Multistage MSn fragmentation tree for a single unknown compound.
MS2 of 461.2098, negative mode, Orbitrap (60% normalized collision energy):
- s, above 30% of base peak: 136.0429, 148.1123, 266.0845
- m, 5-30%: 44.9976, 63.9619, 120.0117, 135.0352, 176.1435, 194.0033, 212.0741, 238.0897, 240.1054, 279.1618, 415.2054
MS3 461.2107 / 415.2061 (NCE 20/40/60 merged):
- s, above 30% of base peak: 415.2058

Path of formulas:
C24H33N2O5S-, minus CH2O2 gives C23H31N2O3S-
Q: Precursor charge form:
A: [M+HCOO]-
Q: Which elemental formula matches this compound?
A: C23H32N2O3S
Q: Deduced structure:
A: S(=O)(=O)(NC(C)(C)C)c1ccc(CCC(=O)Nc2c(CC)cccc2CC)cc1
